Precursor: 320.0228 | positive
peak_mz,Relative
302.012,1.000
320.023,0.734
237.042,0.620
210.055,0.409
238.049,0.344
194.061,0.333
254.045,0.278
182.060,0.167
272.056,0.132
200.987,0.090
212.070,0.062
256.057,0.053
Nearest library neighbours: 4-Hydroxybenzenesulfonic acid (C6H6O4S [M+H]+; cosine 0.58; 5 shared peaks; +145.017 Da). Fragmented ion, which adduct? [M+H-NH3]+. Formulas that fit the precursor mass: C13H18FO3PS2 (+0.5 ppm), C14H12N2O6S (+1.4 ppm), C11H11ClF2N4O4 (-4.8 ppm), C10H12N2O11 (-6.1 ppm), C9H10F2N6O4S (-9.4 ppm); 121 CHNOPSFCl formulas within 10 ppm. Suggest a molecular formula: C14H12N2O6S. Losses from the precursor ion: H2O (water) to 302.012. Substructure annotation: carboxylic acid, amide, phenol, aniline nitrogen, sulfonamide, benzene ring. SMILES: NC(=O)c1ccccc1NS(=O)(=O)c1ccc(O)c(C(=O)O)c1. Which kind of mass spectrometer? Bruker timsTOF Pro 2. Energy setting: 20 eV. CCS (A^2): 165.8.
